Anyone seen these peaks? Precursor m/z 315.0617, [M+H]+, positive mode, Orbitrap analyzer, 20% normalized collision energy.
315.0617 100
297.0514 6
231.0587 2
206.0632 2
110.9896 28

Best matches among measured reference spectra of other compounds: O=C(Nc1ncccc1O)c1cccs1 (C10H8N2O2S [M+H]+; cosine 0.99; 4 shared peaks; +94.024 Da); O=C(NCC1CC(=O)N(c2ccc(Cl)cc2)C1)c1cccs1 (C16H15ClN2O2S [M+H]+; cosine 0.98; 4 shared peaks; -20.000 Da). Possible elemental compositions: C11H7ClN10 (+0.2 ppm), C13H10ClF3N4 (-0.6 ppm), C16H14N2OS2 (-1.1 ppm), C10H11ClF4N4O (-4.2 ppm); 43 CHNOPSFCl formulas within 5 ppm. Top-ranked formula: C16H14N2OS2. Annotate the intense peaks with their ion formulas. 297.0514 C16H13N2S2+, 110.9896 C5H3OS+. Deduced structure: Cc1ccc(C)c(-c2csc(NC(=O)c3cccs3)n2)c1.
